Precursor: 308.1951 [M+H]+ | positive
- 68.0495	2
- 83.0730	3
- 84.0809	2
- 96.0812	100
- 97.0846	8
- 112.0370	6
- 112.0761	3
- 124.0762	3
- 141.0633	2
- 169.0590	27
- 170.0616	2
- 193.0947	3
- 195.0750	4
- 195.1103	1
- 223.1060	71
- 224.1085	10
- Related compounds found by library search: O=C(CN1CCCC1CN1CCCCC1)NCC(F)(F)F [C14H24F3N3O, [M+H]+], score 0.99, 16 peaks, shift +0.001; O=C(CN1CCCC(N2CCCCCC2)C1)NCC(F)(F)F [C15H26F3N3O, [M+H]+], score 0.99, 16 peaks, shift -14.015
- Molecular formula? C14H24F3N3O
- Fragment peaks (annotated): 223.1060 C9H14F3N2O+; 195.0750 C7H10F3N2O+; 169.0590 C5H8F3N2O+; 112.0370 C3H5F3N+; 96.0812 C6H10N+
- Proposed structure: C(F)(F)(F)CNC(=O)CN1CCCC(N2CCCCC2)C1
- Instrument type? Bruker timsTOF Pro 2
- Collision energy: 40 eV
- CCS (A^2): 166.2
